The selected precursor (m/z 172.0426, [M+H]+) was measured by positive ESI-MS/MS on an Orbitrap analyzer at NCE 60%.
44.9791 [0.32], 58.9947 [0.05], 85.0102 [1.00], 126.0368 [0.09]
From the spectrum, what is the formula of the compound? C7H9NO2S. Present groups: carboxylic acid, thiazole. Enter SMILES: O=C(O)Cc1nc(C)sc1C.
